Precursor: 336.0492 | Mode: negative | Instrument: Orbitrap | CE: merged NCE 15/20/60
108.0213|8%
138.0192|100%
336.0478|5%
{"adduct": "[M+Cl]-", "formula": "C12H15NO8", "class": "Carbohydrates and carbohydrate conjugates", "smiles": "O=[N+]([O-])c1ccc(OC2OC(CO)C(O)C(O)C2O)cc1", "name": "p-Nitrophenyl-alpha-galactopyranoside"}
